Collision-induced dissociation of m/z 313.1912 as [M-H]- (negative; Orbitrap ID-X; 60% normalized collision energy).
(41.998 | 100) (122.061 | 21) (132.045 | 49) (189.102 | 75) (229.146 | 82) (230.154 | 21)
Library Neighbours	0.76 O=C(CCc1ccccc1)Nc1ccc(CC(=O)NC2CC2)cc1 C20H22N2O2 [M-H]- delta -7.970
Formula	C19H26N2O2
Diagnostic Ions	41.998 = cyanate
Groups	amide; benzene ring
Smiles	O=C(CCC1CCCC1)Nc1ccc(CC(=O)NC2CC2)cc1
